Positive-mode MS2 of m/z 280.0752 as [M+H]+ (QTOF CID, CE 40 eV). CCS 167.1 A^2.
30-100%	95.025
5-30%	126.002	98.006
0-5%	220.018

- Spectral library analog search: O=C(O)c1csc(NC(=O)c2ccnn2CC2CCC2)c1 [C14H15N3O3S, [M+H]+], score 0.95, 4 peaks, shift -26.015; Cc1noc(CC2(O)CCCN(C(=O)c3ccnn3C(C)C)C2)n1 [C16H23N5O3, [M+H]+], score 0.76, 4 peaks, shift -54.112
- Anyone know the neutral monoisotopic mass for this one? 279.0678
- Which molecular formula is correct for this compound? C12H13N3O3S
- Unsaturation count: 8
- Elucidated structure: C(=O)(Nc1cc(C(=O)O)cs1)c1ccnn1CCC
